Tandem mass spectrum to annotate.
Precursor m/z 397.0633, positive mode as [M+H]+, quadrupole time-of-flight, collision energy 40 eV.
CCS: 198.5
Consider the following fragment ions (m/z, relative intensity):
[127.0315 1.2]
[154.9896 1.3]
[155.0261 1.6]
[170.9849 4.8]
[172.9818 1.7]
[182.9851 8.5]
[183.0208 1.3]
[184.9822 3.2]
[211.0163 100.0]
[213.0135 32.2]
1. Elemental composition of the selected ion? C17H18ClN2O5S+
2. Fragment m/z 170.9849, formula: C7H4ClO3+
3. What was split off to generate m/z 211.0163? C7H10N2O2S
4. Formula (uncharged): C17H17ClN2O5S
5. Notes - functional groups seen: ester; amide; benzene ring; thiazole; aryl chloride
6. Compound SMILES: n1c(CC(=O)OCC)csc1NC(=O)c1cc(Cl)c2c(c1)OCCCO2
7. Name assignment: ethyl 2-[2-(9-chloro-3,4-dihydro-2H-1,5-benzodioxepine-7-amido)-1,3-thiazol-4-yl]acetate
